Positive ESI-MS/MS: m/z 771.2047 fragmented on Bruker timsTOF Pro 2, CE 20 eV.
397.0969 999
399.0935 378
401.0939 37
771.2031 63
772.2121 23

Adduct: [2M+Na]+
Neutral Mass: 374.1067
Formula: C16H23ClN2O4S
